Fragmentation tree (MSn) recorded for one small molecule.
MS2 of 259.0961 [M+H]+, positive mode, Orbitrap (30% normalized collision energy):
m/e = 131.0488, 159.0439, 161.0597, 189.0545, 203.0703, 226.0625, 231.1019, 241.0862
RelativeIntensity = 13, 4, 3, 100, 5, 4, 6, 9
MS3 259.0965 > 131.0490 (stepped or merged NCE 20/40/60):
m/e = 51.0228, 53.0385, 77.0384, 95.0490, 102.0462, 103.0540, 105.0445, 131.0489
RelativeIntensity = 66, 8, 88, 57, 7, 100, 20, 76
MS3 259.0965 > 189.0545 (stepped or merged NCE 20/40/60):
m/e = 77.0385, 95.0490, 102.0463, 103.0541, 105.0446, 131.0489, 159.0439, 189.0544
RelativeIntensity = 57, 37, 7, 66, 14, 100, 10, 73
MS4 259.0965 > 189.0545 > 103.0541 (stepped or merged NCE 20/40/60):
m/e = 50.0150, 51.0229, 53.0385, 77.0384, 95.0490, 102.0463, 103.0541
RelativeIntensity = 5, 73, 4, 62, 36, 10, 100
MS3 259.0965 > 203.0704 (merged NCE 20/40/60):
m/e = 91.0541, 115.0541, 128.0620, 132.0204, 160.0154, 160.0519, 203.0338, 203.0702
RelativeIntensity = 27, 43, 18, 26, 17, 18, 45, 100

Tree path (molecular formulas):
C15H15O4+ -(C6H8O3)-> C9H7O+
C15H15O4+ -(C4H6O)-> C11H9O3+ -(C3H2O3)-> C8H7+
C15H15O4+ -(C3H4O)-> C12H11O3+
formula	C15H14O4
np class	Shikimates and Phenylpropanoids; Coumarins; Simple coumarins
smiles	C=C(C)C(=O)Cc1c(OC)ccc2ccc(=O)oc12
name	Murrayone
main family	Rutaceae
